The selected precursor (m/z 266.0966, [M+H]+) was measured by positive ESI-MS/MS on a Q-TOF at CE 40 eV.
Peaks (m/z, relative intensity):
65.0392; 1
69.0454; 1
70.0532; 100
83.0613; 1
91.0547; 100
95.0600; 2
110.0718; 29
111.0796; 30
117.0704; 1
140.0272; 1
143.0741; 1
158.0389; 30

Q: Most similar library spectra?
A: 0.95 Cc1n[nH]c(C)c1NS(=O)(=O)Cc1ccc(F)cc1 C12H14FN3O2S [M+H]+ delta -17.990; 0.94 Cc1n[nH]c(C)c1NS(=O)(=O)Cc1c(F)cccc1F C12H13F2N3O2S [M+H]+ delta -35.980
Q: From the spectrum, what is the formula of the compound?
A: C12H15N3O2S
Q: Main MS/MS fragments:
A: 158.0389 C5H8N3OS+, 110.0718 C5H8N3+, 91.0547 C7H7+
Q: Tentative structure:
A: Cc1[nH]nc(C)c1NS(=O)(=O)Cc1ccccc1
